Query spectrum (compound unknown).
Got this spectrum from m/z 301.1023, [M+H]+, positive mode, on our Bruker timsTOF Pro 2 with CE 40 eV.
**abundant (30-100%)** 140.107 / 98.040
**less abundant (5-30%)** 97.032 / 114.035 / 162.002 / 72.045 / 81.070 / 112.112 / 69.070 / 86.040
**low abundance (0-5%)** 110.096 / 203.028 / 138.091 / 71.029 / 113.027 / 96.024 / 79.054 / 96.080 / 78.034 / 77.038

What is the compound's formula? C13H17FN2O3S. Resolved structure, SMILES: O=S(=O)(c1cncc(F)c1)N1CCOC2CCCCC21.
